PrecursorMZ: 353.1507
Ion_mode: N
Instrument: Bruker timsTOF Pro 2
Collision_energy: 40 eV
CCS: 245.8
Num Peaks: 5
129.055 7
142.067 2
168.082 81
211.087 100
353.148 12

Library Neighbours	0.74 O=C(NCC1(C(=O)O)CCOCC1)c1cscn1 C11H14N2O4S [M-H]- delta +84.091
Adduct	[M-H]-
Formula	C20H22N2O4
Fragments	211.087 C13H11N2O-, 168.082 C12H10N-, 129.055 C6H9O3-
Smiles	O=C(NCC1(C(=O)O)CCOCC1)c1cc(C2CC2)nc2ccccc12
